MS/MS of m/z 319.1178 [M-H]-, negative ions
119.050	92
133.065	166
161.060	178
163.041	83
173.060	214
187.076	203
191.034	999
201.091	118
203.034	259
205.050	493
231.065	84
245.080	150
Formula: C17H20O6
Precursor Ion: C17H19O6-
Fragments: 245.080 C14H13O4-, 205.050 C11H9O4-, 201.091 C13H13O2-, 191.034 C10H7O4-, 187.076 C12H11O2-, 173.060 C11H9O2-, 161.060 C10H9O2-, 133.065 C9H9O-
Class: Isobenzofuranones
Np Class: Polyketides > Cyclic polyketides
Smiles: c12c(C)c(OC)c(CC=C(C)CCC(=O)O)c(O)c1C(=O)OC2
Name: mycophenolic acid
Instrument: Orbitrap ID-X
Collision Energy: NCE 60
